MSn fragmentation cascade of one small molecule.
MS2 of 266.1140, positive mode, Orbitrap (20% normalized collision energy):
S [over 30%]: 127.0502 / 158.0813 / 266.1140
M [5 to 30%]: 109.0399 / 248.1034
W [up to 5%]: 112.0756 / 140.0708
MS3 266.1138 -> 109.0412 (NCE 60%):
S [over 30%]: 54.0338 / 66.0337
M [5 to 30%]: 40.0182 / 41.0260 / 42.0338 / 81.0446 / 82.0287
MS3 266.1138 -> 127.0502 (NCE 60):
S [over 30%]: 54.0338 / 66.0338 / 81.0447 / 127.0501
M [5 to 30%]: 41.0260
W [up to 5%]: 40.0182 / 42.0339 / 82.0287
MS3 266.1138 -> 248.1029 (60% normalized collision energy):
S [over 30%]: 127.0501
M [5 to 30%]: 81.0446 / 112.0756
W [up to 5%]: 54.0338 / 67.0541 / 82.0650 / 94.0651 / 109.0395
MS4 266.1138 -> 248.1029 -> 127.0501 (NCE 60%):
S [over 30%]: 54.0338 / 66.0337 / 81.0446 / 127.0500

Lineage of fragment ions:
C12H16N3O4+ -(H2O)-> C12H14N3O3+
Question: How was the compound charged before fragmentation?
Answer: [M+H]+
Question: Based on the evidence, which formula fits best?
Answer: C12H15N3O4
Question: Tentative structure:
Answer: Cc1nc(C(=O)N2CC3COCC3(C(=O)O)C2)c[nH]1
Question: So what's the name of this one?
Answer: rac-(3aR,6aR)-5-(2-methyl-1H-imidazole-4-carbonyl)-hexahydro-1H-furo[3,4-c]pyrrole-3a-carboxylic acid
